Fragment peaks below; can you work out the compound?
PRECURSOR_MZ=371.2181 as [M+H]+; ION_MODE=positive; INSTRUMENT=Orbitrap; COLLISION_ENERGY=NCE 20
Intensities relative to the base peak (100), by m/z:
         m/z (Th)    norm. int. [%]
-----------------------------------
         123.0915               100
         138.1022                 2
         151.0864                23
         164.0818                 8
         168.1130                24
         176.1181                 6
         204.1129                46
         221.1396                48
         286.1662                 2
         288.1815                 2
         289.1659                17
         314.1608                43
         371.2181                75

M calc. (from [M+H]+): 371.2181 - 1.0073 = 370.2108 Da
Formula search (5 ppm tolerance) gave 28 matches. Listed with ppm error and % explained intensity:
C14H27ClN10 -0.1 ppm, 93%
C14H26F4N6O +1.1 ppm, 54%
C19H34N2OS2 -1.2 ppm, 73%
C19H26N6O2 -2.4 ppm, 100%
C10H28FN10O2P -2.7 ppm, 88%
m/z 168.1130 fits C19H26N6O2 (as C8H14N3O+) and rules out C14H27ClN10.
Fragment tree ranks C19H26N6O2 first (-2.4 ppm, RDBE 10).
With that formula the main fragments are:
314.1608 C16H20N5O2+, loss of C3H7N
289.1659 C15H21N4O2+, loss of C4H6N2
221.1396 C11H17N4O+, loss of C8H10N2O
204.1129 C11H14N3O+, loss of C8H13N3O
168.1130 C8H14N3O+, loss of C11H13N3O
151.0864 C8H11N2O+, loss of C11H16N4O
123.0915 C7H11N2+, loss of C12H16N4O2
In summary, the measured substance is Cc1nn(C)c(C)c1CC(=O)NC1CC(=O)N(C2CC2)C1c1ccnn1C, of composition C19H26N6O2.
